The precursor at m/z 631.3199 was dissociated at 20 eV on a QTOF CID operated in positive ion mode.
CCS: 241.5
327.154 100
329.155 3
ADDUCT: [2M+Na]+
FORMULA: C14H20N6O2
PRECURSOR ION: C28H40N12NaO4+
